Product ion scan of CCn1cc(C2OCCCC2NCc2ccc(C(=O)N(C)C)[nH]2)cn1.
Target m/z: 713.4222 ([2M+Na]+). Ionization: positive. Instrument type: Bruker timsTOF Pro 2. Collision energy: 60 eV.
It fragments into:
strong (>30%): 167.120 173.069
medium (5-30%): 126.092 138.089
weak (<5%): 126.086 151.087 168.114 176.054 177.040
CCS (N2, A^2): 263.4
